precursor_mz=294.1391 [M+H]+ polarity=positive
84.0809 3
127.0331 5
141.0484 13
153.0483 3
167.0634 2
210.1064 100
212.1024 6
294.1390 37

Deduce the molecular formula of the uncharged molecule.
C13H19N5OS
What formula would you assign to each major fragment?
210.1064 C10H16N3S+; 141.0484 C6H9N2S+; 127.0331 C5H7N2S+
Precursor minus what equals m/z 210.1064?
C3H4N2O
Q: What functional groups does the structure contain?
tertiary amine, thiazole
Connectivity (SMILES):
Cc1nc(C(C)N2CCCN(c3nccs3)CC2)no1
Instrument:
Bruker timsTOF Pro 2
Collision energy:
20 eV
CCS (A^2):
160.4
